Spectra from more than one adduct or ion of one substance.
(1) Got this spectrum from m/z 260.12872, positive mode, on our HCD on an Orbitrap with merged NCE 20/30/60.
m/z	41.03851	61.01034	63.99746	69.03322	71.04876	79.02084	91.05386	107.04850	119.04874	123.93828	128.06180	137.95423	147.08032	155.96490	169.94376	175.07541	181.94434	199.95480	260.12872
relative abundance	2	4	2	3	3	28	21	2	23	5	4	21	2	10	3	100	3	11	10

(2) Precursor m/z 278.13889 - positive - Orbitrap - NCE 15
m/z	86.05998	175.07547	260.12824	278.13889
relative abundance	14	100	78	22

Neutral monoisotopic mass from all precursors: 277.1320 from 260.12872 as [M+H-H2O]+; 277.1316 from 278.13889 as [M+H]+.
1. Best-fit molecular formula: C15H19NO4
2. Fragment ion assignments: from the [M+H-H2O]+ precursor, 175.07541 C11H11O2+; 128.06180 C10H8+; 119.04874 C8H7O+; 91.05386 C7H7+; 69.03322 C4H5O+
3. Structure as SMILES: c1ccc(C2CCOC2)cc1C(=O)NCC(C)C(=O)O
